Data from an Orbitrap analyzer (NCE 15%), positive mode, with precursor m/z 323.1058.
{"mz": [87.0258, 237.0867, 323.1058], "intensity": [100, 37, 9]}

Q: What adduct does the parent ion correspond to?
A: [M+H]+
Q: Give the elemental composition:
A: C15H18N2O4S
Q: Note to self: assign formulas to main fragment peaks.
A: 237.0867 C11H13N2O4+; 87.0258 C4H7S+
Q: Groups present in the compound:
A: ester, amide, methoxy, thioether, pyridine
Q: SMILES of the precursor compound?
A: COC(=O)C1CN(C(=O)c2ccnc(OC3CCSC3)c2)C1
